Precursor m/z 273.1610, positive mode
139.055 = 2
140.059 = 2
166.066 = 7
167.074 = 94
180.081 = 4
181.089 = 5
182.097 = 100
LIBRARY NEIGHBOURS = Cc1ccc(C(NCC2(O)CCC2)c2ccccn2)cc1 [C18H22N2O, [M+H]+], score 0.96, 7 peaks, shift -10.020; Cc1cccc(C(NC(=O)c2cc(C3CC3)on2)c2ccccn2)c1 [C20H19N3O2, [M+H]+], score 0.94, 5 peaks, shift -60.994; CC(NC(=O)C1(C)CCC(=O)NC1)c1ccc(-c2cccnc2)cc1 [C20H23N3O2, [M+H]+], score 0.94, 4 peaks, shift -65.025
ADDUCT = [M+H]+
FORMULA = C16H20N2O2
SMILES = Cc1ccc(C(NCC(O)CO)c2ccccn2)cc1
INSTRUMENT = Bruker timsTOF Pro 2
COLLISION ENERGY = 20/40/60 eV combined
